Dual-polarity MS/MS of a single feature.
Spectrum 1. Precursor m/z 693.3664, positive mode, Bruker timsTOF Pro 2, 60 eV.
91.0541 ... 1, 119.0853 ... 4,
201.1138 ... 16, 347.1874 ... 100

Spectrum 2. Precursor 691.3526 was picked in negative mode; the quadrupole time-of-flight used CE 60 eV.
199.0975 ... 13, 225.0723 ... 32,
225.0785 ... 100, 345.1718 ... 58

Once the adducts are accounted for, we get 346.1796 from 693.3664 as [2M+H]+; 346.1799 from 691.3526 as [2M-H]-.
1. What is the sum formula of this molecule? C21H22N4O
2. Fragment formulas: from the [2M+H]+ precursor, 347.1874 C21H23N4O+; 201.1138 C11H13N4+; 119.0853 C9H11+
3. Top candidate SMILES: Cc1ccc(C)c(CC(=O)Nc2cccc(-c3nc(C4CC4)n[nH]3)c2)c1
